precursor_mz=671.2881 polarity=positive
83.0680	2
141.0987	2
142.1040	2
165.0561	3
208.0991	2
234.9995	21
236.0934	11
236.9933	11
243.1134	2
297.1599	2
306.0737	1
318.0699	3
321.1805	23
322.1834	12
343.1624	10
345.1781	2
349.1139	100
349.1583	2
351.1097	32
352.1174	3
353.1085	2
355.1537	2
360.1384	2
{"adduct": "[2M+H]+", "formula": "C17H22ClN3O2", "instrument": "Bruker timsTOF Pro 2", "collision_energy": "stepped 20/40/60 eV", "ccs": "247.4"}
